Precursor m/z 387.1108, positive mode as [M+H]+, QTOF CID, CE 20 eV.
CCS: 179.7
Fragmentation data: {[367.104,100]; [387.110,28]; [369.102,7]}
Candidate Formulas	C10H22N6O6S2 (-1.8 ppm), C14H11F5N8 (+2.2 ppm), C16H17F3N4O2S (+2.8 ppm), C13H23F5O3S2 (+6.9 ppm); 171 CHNOPSFCl formulas within 10 ppm
Formula	C16H17F3N4O2S
Groups	sulfonamide, pyridine, trifluoromethyl
Smiles	c1ccc(S(=O)(=O)N2CCCN(c3ccc(C(F)(F)F)cn3)CC2)cn1
